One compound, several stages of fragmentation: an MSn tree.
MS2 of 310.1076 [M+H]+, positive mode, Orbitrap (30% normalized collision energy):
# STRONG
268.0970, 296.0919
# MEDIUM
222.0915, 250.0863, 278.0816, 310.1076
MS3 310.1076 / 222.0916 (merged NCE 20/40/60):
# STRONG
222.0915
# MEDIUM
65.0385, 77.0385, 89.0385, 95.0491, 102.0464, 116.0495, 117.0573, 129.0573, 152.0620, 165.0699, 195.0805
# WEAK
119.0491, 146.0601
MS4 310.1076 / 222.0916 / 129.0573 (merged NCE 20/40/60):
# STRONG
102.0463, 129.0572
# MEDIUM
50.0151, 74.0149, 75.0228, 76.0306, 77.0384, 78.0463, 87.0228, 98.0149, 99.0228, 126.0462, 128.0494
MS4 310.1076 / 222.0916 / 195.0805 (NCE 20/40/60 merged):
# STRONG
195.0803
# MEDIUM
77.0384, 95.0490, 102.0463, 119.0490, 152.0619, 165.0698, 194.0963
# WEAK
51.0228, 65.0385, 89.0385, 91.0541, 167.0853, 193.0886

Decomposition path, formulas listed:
C18H16NO4+, minus C3H4O3 gives C15H12NO+, minus C6H5O gives C9H7N+
C18H16NO4+, minus C3H4O3 gives C15H12NO+, minus CHN gives C14H11O+
1. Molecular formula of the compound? C18H15NO4
2. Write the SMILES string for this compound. COC(=O)c1nc(C)c2cc(Oc3ccccc3)ccc2c1O
